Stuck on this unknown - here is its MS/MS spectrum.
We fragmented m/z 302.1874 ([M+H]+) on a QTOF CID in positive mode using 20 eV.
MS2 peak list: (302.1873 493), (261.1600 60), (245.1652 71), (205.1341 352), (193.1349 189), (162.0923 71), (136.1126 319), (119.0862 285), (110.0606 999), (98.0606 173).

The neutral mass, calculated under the [M+H]+ assumption, is 302.1874 - 1.0073 = 301.1801 Da.
17 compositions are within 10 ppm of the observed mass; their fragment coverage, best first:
C17H23N3O2 +3.6 ppm, 100%
C10H20FN9O +8.8 ppm, 100%
C14H24FN3O3 -0.2 ppm, 83%
Fragment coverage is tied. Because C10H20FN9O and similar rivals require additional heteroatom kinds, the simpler C17H23N3O2 is chosen (+3.6 ppm; RDBE 8).
Interpretation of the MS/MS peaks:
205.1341 C12H17N2O+, loss of C5H7NO
193.1349 C11H17N2O+, loss of C6H7NO
136.1126 C9H14N+, loss of C8H10N2O2
119.0862 C9H11+, loss of C8H13N3O2
110.0606 C6H8NO+, loss of C11H16N2O
Possible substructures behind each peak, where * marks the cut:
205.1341 *CN(C)C(=O)NCCc1cccc(C)c1
193.1349 *N(C)C(=O)NCCc1cccc(C)c1
136.1126 *NCCc1cccc(C)c1
119.0862 *CCc1cccc(C)c1
The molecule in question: 3-[(3,5-dimethyl-1,2-oxazol-4-yl)methyl]-3-methyl-1-[2-(3-methylphenyl)ethyl]urea (C17H23N3O2), SMILES Cc1cccc(CCNC(=O)N(C)Cc2c(C)noc2C)c1.
